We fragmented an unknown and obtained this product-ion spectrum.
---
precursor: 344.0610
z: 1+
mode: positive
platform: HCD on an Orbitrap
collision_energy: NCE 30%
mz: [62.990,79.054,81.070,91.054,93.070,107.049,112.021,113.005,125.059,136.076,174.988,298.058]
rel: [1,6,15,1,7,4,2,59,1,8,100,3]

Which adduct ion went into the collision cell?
[M+H]+
neutral_monoisotopic_mass:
343.0548
What's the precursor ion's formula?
C14H18NO5S2+
Which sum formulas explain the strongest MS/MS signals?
174.988 C6H7O2S2+, 136.076 C8H10NO+, 93.070 C7H9+, 81.070 C6H9+, 79.054 C6H7+
Deduce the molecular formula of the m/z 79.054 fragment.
C6H7+
Which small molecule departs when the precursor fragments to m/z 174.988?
C8H11NO3
Write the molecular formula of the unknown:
C14H17NO5S2
Hydrogen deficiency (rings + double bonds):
7
functional_groups:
carboxylic acid; amide; thiophene
SMILES:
CS(=O)(=O)c1ccc(CNC(=O)C2(C(=O)O)CC=CCC2)s1
